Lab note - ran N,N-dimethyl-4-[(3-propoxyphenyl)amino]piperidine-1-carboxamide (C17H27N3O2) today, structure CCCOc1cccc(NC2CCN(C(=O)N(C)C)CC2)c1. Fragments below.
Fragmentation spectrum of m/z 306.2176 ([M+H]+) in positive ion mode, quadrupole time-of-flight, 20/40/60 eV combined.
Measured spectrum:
	155.1188 = 999 = C8H15N2O+
	233.1295 = 926 = C13H17N2O2+
	110.0607 = 543 = C6H8NO+
	306.2181 = 538 = C17H28N3O2+
	261.1608 = 466 = C15H21N2O2+
	72.0449 = 374 = C3H6NO+
	101.0711 = 164 = C4H9N2O+
	232.1341 = 158 = C14H18NO2+
	134.0606 = 148 = C8H8NO+
	162.0921 = 98 = C10H12NO+
Ion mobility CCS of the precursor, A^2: 177.8
